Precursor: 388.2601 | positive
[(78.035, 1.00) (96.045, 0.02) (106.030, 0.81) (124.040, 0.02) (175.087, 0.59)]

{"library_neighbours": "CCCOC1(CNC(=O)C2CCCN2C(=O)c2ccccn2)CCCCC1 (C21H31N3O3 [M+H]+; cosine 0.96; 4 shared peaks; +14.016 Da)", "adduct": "[M+H]+", "candidate_formulas": "C22H33N3O3 (+1.6 ppm), C19H34F5NO (-8.3 ppm), C27H33NO (-8.8 ppm); 31 CHNOPSFCl formulas within 10 ppm", "formula": "C22H33N3O3", "fragments": "175.087 C10H11N2O+; 106.030 C6H4NO+; 78.035 C5H4N+", "smiles": "CC(C)(C)C1CCC(O)(CNC(=O)C2CCCN2C(=O)c2ccccn2)CC1", "instrument": "Bruker timsTOF Pro 2", "collision_energy": "60 eV", "ccs": "201.7"}
